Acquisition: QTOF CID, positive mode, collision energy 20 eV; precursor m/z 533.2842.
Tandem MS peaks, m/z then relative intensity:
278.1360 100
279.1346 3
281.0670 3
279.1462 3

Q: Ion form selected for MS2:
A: [2M+Na]+
Q: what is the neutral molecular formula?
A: C13H21NO4
